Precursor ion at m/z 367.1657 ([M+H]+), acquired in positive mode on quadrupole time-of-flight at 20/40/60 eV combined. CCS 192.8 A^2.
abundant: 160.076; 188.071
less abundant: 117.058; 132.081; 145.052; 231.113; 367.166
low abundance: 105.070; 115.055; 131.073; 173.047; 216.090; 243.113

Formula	C21H22N2O4
Smiles	COc1ccc2c(c1)OCCN(C(=O)c1ccc3c(c1)NC(=O)C3(C)C)C2
